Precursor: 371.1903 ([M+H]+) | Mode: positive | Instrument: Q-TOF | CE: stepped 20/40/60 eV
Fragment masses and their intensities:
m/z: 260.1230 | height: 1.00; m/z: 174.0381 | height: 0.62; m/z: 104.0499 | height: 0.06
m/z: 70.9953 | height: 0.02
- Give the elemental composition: C20H26N4OS
- What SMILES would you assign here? O=C(NC1CCCC1)N1CCN(Cc2csc(-c3ccccc3)n2)CC1
